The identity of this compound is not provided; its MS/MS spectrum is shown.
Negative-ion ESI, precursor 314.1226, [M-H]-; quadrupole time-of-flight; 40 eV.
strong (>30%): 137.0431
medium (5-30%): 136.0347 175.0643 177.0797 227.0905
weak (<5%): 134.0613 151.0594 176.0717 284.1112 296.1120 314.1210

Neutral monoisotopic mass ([M-H]-): 314.1226 + 1.0073 = 315.1299 Da
Mass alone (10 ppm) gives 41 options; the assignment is C18H21NO2S, error +1.8 ppm, RDBE 9.
Fragment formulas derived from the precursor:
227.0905 C15H15S-, loss of C3H5NO2
177.0797 C10H11NO2-, loss of C8H9S
137.0431 C8H9S-, loss of C10H11NO2
136.0347 C8H8S-, loss of C10H12NO2
134.0613 C8H8NO-, loss of C10H12OS
Give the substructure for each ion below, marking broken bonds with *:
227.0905 *c1cccc(CSc2cc(C)ccc2C)c1
177.0797 *Cc1cccc(C(=O)NCCO)c1
137.0431 *Sc1cc(C)ccc1C
136.0347 *Sc1cc(C)ccc1C
Identified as Cc1ccc(C)c(SCc2cccc(C(=O)NCCO)c2)c1 (molecular formula C18H21NO2S).
